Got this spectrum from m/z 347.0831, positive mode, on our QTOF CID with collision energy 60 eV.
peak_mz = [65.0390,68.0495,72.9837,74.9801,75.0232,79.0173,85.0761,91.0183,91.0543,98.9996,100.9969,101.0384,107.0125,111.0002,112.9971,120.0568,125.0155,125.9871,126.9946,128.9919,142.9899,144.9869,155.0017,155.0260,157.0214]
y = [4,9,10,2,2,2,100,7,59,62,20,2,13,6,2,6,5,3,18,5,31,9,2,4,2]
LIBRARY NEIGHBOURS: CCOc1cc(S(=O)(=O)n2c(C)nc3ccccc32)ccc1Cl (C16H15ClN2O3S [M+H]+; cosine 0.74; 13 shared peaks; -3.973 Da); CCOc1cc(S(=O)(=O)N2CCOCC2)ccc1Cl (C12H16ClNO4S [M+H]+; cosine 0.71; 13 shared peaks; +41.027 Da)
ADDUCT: [M+H]+
CANDIDATE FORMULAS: C14H19ClN2O4S (+1.2 ppm), C10H17F6O4P (-3.0 ppm), C7H11ClF4N10 (-10.0 ppm); 114 CHNOPSFCl formulas within 10 ppm
FORMULA: C14H19ClN2O4S
GROUPS: amide; sulfonamide; benzene ring; piperazine; aryl chloride
NAME: 1-[4-(4-chloro-3-ethoxybenzenesulfonyl)piperazin-1-yl]ethan-1-one
SMILES: CCOc1cc(S(=O)(=O)N2CCN(C(C)=O)CC2)ccc1Cl
